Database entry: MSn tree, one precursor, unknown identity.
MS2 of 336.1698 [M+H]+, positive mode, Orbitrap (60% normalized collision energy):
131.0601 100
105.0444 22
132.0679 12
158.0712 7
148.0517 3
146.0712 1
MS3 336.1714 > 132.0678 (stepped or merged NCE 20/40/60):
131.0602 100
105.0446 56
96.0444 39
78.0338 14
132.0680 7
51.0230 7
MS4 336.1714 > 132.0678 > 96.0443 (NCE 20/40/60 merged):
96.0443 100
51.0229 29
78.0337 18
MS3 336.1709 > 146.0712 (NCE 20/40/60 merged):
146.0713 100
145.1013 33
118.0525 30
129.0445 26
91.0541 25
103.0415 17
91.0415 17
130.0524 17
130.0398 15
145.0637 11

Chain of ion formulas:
C20H22N3O2+ -(C12H14NO2)-> C8H8N2+
1. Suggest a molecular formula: C20H21N3O2
2. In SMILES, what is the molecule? O=C(Nc1cccc(OCc2cn3ccccc3n2)c1)C1CCCC1
